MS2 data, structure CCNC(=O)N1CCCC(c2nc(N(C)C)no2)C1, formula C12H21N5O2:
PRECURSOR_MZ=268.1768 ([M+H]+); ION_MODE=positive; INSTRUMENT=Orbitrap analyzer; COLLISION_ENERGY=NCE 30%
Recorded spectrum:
84.080[268] <C5H10N+>,
112.050[1000] <C4H6N3O+>,
112.075[266] <C6H10NO+>,
127.086[206] <C6H11N2O+>,
180.076[237] <C8H10N3O2+>,
183.113[302],
197.139[453] <C9H17N4O+>,
223.119[896] <C10H15N4O2+>
